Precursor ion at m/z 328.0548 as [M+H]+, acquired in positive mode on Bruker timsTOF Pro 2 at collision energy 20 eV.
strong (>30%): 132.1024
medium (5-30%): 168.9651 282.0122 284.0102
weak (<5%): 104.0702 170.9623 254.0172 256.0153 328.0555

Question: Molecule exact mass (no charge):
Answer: 327.0470
Question: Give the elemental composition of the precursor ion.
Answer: C14H19BrNO3+
Question: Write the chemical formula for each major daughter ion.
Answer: 282.0122 C12H13BrNO2+, 168.9651 C7H6Br+, 132.1024 C6H14NO2+
Question: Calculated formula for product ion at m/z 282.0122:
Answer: C12H13BrNO2+
Question: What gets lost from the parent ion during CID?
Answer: C2H6O (ethanol) to 282.0122
Question: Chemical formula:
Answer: C14H18BrNO3
Question: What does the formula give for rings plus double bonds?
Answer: 6
Question: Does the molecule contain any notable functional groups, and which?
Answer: ester; amide; benzene ring; aryl bromide
Question: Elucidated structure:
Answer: CCOC(=O)CN(CC)C(=O)Cc1ccc(Br)cc1
